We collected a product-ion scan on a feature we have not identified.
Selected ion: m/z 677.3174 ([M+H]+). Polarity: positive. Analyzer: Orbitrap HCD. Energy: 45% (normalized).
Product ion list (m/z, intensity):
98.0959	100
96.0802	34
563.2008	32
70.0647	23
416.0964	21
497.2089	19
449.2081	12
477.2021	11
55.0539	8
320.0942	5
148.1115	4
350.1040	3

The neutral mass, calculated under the [M+H]+ assumption, is 677.3174 - 1.0073 = 676.3101 Da.
Even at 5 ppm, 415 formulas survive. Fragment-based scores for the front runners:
C38H49N2O5PS +0.2 ppm, 100%
C30H45N8O8P +0.5 ppm, 94%
C34H47Cl2F5N4 +0.5 ppm, 91%
C35H39F3N8O3 +0.6 ppm, 100%
Tied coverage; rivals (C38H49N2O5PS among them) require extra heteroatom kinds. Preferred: C35H39F3N8O3, +0.6 ppm, RDBE 19.
So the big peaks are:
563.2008 C29H26F3N6O3+, loss of C6H14N2
416.0964 C19H13F3N5O3+, loss of C16H27N3
98.0959 C6H12N+, loss of C29H28F3N7O3
96.0802 C6H10N+, loss of C29H30F3N7O3
70.0647 C4H8N+, loss of C31H32F3N7O3
Each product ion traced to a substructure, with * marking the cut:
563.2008 *C(=O)c1ccc(Nc2ncc3c(n2)-c2c(c(C(=O)Nc4c(CC)cccc4CC)nn2C)CC3)c(OC(F)(F)F)c1
416.0964 *C(=O)c1ccc(Nc2ncc3c(n2)-c2c(c(C(*)=O)nn2C)CC3)c(OC(F)(F)F)c1
98.0959 *C1CCN(C)CC1
96.0802 *C1CCN(C)CC1
Identify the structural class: Benzene and substituted derivatives / Anilides
Name: NMS-P715; Formula: C35H39F3N8O3; SMILES: CCc1cccc(CC)c1NC(=O)c1nn(C)c2c1CCc1cnc(Nc3ccc(C(=O)NC4CCN(C)CC4)cc3OC(F)(F)F)nc1-2
